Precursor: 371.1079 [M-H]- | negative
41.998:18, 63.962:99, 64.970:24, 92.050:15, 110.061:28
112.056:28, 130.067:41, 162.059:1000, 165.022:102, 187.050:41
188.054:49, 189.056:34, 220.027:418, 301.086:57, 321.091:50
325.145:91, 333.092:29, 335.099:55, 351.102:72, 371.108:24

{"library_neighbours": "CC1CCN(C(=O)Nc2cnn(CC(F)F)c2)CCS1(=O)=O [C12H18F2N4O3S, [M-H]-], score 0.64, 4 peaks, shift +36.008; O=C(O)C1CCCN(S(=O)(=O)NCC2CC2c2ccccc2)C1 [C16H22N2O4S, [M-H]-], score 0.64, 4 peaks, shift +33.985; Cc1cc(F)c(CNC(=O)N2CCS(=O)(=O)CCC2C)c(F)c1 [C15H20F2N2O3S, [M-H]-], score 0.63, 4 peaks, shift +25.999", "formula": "C16H19ClF2N4O2", "instrument": "Orbitrap ID-X", "collision_energy": "NCE 30"}
